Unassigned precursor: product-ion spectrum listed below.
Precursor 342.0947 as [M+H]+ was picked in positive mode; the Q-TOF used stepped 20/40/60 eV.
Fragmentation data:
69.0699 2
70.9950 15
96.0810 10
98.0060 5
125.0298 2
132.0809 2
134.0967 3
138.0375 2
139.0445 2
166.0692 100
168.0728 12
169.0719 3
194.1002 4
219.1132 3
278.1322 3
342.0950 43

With [M+H]+ as the ion type, we get M = 342.0947 - 1.0073 = 341.0874.
Neutral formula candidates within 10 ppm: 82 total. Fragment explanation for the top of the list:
C11H20FN3O4S2 -1.5 ppm, 99%
C14H19N3O3S2 +1.9 ppm, 100%
C9H14F3N7O2S -2.2 ppm, 100%
C12H21FNO5PS +3.6 ppm, 100%
C10H18F2N5O2PS -3.7 ppm, 100%
Parsimony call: C14H19N3O3S2 (+1.9 ppm, RDBE 7) beats C9H14F3N7O2S, which covers the fragments equally but needs more heteroatom kinds.
Sub-formulas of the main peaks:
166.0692 C9H12NS+, loss of C5H8N2O3S
98.0060 C4H4NS+, loss of C10H16N2O3S
70.9950 C3H3S+, loss of C11H17N3O3S
Cleaved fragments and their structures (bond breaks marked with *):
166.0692 *Cc1csc(C2CCCC2)n1
98.0060 *Cc1csc(*)n1
Conclusion: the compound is Cc1noc(C(C)S(=O)(=O)Cc2csc(C3CCCC3)n2)n1, formula C14H19N3O3S2.
